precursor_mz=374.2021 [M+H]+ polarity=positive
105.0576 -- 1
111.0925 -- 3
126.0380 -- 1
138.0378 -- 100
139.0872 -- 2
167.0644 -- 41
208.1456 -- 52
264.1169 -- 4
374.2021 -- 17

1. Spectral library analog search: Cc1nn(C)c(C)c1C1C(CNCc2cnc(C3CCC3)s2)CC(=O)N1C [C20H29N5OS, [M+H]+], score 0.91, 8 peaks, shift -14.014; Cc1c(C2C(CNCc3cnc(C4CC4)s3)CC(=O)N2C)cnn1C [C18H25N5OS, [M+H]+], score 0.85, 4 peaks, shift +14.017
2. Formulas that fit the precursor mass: C16H34ClFNO3P (-0.2 ppm), C17H32N3O2PS (-1.2 ppm), C19H27N5OS (+3.2 ppm), C15H33ClFN3O2S (-4.8 ppm), C13H32FN5O2S2 (-8.9 ppm); 52 CHNOPSFCl formulas within 10 ppm
3. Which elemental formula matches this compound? C19H27N5OS
4. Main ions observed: 208.1456 C11H18N3O+, 167.0644 C8H11N2S+, 138.0378 C7H8NS+
5. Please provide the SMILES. Cc1nn(C)c(C)c1C1C(CNCc2cnc(C3CC3)s2)CC(=O)N1C
6. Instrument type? Bruker timsTOF Pro 2
7. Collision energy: 20 eV
8. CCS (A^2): 188.9
